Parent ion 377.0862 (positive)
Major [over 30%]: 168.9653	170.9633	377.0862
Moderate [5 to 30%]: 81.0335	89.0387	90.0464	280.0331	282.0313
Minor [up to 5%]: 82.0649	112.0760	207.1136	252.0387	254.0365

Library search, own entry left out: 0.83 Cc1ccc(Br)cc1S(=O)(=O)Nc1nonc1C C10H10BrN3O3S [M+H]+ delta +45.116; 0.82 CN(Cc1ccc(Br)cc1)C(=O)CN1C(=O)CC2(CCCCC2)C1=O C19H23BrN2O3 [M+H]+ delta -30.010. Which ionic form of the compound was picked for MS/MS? [M+H]+. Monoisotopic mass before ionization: 376.0786. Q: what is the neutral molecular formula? C18H21BrN2O2. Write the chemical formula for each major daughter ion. 280.0331 C13H15BrNO+; 168.9653 C7H6Br+; 90.0464 C7H6+; 89.0387 C7H5+; 81.0335 C5H5O+. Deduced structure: O=C(NCc1ccco1)C1CCN(Cc2ccc(Br)cc2)CC1. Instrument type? Bruker timsTOF Pro 2. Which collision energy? 20/40/60 eV combined. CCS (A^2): 183.8.
